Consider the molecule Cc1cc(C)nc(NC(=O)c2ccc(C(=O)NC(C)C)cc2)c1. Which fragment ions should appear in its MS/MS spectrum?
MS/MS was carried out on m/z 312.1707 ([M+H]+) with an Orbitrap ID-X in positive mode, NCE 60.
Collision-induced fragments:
#	Product m/z	Intensity
1	79.0538	100
2	106.0648	86
3	124.0753	65
4	190.0861	59
5	134.0961	47
6	103.0174	47
7	105.0331	42
8	95.0488	31
9	148.0390	20
10	129.0444	18
11	147.0675	17
12	117.0695	16
